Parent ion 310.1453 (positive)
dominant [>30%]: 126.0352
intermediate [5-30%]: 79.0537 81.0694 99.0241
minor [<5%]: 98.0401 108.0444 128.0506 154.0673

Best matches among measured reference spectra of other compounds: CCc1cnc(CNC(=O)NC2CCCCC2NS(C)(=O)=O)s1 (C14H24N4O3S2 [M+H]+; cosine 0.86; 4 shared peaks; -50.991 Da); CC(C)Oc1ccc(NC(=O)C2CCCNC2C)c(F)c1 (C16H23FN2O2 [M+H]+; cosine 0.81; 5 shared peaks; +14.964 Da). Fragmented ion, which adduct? [M+H]+. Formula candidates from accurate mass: C9H20FN7O2S (-1.0 ppm), C16H20FNO4 (+1.3 ppm), C12H25ClN3O2P (+2.4 ppm), C14H19F4NO2 (+9.2 ppm); 31 CHNOPSFCl formulas within 10 ppm. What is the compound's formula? C16H20FNO4. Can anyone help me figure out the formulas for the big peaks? 128.0506 C6H7FNO+, 126.0352 C6H5FNO+, 81.0694 C6H9+, 79.0537 C6H7+. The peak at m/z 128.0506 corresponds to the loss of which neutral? C10H14O3. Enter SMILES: CCOc1ccc(NC(=O)C2CCCC(C(=O)O)C2)c(F)c1. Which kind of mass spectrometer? Bruker timsTOF Pro 2. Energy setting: 60 eV. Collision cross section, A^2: 174.2.
